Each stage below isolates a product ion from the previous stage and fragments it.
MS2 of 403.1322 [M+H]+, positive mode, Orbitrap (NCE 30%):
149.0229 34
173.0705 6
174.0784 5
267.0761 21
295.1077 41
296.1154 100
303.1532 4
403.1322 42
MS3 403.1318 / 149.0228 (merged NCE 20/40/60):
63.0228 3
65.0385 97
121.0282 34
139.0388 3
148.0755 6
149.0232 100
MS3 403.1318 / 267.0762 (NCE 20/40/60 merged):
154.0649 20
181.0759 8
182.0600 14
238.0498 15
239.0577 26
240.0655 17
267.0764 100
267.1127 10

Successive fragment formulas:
C20H23N2O5S+, minus C12H18N2O2S gives C8H5O3+
C20H23N2O5S+, minus C5H12O2S gives C15H11N2O3+
1. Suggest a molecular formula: C20H22N2O5S
2. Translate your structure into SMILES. CCCS(=O)(=O)N1CCCc2ccc(NC(=O)c3ccc4c(c3)OCO4)cc21
